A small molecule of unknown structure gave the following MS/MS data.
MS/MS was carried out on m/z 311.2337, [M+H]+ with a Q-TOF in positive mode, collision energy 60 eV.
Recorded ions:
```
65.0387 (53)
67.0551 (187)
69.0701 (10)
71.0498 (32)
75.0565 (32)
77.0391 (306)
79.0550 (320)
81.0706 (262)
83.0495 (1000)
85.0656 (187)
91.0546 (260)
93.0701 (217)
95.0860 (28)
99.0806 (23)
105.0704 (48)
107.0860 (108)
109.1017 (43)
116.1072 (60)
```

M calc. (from [M+H]+): 311.2337 - 1.0073 = 310.2264 Da
Tolerance 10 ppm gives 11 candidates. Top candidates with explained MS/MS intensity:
C17H30N2O3 +2.5 ppm, 77%
C15H27FN6 -5.5 ppm, 42%
C11H31N6O2P +5.8 ppm, 14%
Only C17H30N2O3 explains m/z 71.0498, assigning it to C4H7O+; C15H27FN6 does not.
Most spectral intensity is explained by C17H30N2O3; it sits at +2.5 ppm with RDBE 4.
The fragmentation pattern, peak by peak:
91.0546 C7H7+, loss of C10H24N2O3
83.0495 C5H7O+, loss of C12H24N2O2
81.0706 C6H9+, loss of C11H22N2O3
79.0550 C6H7+, loss of C11H24N2O3
77.0391 C6H5+, loss of C11H26N2O3
Give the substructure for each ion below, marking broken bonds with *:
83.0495 *C1CCOCC1
81.0706 *C1(*)CCCCC1
79.0550 *C1(*)CCCCC1
We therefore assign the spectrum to CN(C(=O)NC1CCOC2(CCCCC2)C1)C1CCOCC1, a compound of formula C17H30N2O3.
